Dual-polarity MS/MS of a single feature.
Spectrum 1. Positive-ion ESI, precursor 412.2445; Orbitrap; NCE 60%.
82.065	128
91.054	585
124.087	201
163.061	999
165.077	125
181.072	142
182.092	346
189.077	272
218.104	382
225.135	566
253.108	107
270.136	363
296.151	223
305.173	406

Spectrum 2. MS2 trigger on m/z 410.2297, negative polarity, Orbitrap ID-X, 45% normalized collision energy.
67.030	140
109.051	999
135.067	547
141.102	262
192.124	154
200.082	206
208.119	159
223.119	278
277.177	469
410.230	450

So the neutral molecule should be 411.2372 from 412.2445 as [M+H]+, 411.2370 from 410.2297 as [M-H]-.
Formula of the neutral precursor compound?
C21H29N7O2
Which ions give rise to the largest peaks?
from the [M-H]- precursor, 277.177 C13H21N6O-, 208.119 C9H14N5O-, 141.102 C7H13N2O-, 135.067 C6H7N4-, 109.051 C4H5N4-
What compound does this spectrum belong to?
4-AMINO-N-BENZYL-2-(4-{[(PROPAN-2-YL)CARBAMOYL]METHYL}PIPERAZIN-1-YL)PYRIMIDINE-5-CARBOXAMIDE
Elucidated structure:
CC(C)NC(=O)CN1CCN(c2ncc(C(=O)NCc3ccccc3)c(N)n2)CC1
